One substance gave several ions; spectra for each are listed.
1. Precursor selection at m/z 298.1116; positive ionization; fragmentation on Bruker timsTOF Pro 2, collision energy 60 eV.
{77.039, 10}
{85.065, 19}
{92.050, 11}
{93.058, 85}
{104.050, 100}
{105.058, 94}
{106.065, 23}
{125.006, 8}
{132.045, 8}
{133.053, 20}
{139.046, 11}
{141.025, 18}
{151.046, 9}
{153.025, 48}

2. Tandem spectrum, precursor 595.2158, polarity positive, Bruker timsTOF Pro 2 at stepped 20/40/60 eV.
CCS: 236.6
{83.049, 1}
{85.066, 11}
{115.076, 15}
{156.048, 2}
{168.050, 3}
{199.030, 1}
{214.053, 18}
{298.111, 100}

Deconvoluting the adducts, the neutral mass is 297.1043 from 298.1116 as [M+H]+; 297.1043 from 595.2158 as [2M+H]+.
- Molecular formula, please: C14H19NO4S
- What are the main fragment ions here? from the [M+H]+ precursor, 153.025 C7H7NOS+, 106.065 C7H8N+, 105.058 C7H7N+, 104.050 C7H6N+, 93.058 C6H7N+
- Inferred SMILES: CS(=O)c1cccc(NC(=O)COCC2CCCO2)c1
- What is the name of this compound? N-(3-methanesulfinylphenyl)-2-[(oxolan-2-yl)methoxy]acetamide
